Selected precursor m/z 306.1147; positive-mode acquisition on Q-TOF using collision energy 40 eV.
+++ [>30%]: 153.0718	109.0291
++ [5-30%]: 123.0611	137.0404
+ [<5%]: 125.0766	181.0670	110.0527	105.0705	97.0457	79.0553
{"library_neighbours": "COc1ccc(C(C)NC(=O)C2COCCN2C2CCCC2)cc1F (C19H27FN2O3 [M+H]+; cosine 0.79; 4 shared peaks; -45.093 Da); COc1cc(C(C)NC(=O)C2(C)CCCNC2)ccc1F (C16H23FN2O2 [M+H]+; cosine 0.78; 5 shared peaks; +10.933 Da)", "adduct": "[M+H]+", "formula": "C16H16FNO4", "precursor_ion": "C16H17FNO4+", "fragments": "153.0718 C9H10FO+; 137.0404 C8H6FO+; 123.0611 C8H8F+", "rdbe": "9", "smiles": "c1(C)ccc(C(=O)NC(C(=O)OC)c2ccc(F)c(C)c2)o1"}
